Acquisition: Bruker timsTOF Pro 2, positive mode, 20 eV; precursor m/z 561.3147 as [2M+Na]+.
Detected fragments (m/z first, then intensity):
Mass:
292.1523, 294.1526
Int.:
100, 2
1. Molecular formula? C14H23NO4
2. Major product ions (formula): 292.1523 C14H23NNaO4+
